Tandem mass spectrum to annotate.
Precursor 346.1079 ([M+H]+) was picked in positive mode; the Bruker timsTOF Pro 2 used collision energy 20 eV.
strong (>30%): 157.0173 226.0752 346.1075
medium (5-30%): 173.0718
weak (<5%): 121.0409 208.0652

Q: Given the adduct [M+H]+, what is the neutral mass? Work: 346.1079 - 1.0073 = 345.1006 Da.
Against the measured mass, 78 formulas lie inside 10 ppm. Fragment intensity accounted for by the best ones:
C14H15N7O2S -0.5 ppm, 100%
C11H13F2N7O4 +2.7 ppm, 100%
C16H16ClN5O2 +4.0 ppm, 100%
NOTE: C16H16ClN5O2 and C14H15N7O2S tie on coverage -> reporting C16H16ClN5O2 (+4.0 ppm, RDBE 11)
Proposed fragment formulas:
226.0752 C10H13ClN3O+, loss of C6H4N2O
173.0718 C10H9N2O+, loss of C6H8ClN3O
157.0173 C6H6ClN2O+, loss of C10H11N3O
Proposed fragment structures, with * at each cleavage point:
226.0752 *C1CCN(C(=O)c2nn(C)c(C)c2Cl)C1
173.0718 *CCC(C*)Oc1ccc(C#N)cn1
157.0173 *C(=O)c1nn(C)c(C)c1Cl
In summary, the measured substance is Clc1c(C(=O)N2CCC(Oc3ccc(C#N)cn3)C2)nn(C)c1C, of composition C16H16ClN5O2.
